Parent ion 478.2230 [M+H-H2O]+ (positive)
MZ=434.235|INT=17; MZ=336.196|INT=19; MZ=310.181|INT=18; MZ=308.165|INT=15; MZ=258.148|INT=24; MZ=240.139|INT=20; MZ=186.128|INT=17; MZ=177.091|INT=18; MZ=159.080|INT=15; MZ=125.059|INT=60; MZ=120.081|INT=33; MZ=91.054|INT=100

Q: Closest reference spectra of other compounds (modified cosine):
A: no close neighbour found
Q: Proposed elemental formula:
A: C28H33NO7
Q: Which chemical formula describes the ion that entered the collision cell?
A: C28H32NO6+
Q: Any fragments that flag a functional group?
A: 91.054 = benzyl/tropylium
Q: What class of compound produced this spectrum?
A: Cytochalasans
Q: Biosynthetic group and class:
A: Alkaloids; Pseudoalkaloids; Cytochalasan alkaloids
Q: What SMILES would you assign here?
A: CC1CC=CC2C3OC3(C)C(C)C3C(Cc4ccccc4)NC(=O)C23OC(=O)OC=CC(C)(O)C1=O
Q: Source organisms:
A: Mariannaea elegans, Aspergillus flavipes, Aspergillus clavatus, Rosellinia necatrix and 2 more
Q: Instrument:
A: Orbitrap ID-X
Q: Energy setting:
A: stepped or merged NCE 20/30/60
